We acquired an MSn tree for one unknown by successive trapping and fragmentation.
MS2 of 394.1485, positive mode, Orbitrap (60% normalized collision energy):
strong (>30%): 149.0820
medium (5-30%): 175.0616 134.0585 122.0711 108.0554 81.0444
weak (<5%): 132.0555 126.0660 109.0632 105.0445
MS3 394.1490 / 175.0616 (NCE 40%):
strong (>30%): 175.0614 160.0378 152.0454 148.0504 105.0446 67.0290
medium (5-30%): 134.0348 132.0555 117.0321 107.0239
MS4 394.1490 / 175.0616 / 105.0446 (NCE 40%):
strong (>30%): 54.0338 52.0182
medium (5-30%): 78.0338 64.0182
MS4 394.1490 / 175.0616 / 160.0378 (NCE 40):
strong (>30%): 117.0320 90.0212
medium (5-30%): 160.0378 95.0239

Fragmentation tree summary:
C18H19F3N5O2+, minus C10H12F3NO gives C8H7N4O+, minus CH3 gives C7H4N4O+
Q: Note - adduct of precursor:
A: [M+H]+
Q: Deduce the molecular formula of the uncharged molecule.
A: C18H18F3N5O2
Q: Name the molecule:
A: 3-{2-methylpyrazolo[1,5-a]pyrimidin-7-yl}-1-({4-[(2,2,2-trifluoroethoxy)methyl]phenyl}methyl)urea
Q: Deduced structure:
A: Cc1cc2nccc(NC(=O)NCc3ccc(COCC(F)(F)F)cc3)n2n1
